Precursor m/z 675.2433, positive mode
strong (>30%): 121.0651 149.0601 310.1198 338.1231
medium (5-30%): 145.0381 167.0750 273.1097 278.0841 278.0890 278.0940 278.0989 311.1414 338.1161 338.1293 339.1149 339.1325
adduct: [2M+H]+
formula: C17H15N5O3
groups: ester; amide; methoxy; benzene ring
smiles: COC(=O)c1ccc(CNC(=O)c2ccc(-n3cnnn3)cc2)cc1
name: methyl 4-({[4-(1H-1,2,3,4-tetrazol-1-yl)phenyl]formamido}methyl)benzoate
instrument: Bruker timsTOF Pro 2
collision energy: 20/40/60 eV combined
